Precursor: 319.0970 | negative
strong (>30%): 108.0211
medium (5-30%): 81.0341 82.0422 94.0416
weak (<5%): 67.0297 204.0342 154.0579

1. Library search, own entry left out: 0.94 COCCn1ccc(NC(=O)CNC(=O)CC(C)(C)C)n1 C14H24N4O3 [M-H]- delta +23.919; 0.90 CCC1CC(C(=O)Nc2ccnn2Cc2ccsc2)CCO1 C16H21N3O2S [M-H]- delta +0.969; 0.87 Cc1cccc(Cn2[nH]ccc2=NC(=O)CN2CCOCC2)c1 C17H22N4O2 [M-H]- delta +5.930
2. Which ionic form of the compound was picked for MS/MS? [M-H]-
3. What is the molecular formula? C15H17ClN4O2
4. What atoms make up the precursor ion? C15H16ClN4O2-
5. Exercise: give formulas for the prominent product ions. 108.0211 C4H2N3O-; 94.0416 C4H4N3-; 82.0422 C3H4N3-; 81.0341 C5H5O-
6. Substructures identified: amide, secondary amine, benzene ring, morpholine, pyrazole, aryl chloride
7. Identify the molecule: N-{1-[(4-chlorophenyl)methyl]-1H-pyrazol-5-yl}morpholine-2-carboxamide
8. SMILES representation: O=C(Nc1ccnn1Cc1ccc(Cl)cc1)C1CNCCO1
9. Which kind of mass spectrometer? Bruker timsTOF Pro 2
10. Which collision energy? 60 eV
11. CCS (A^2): 175.4
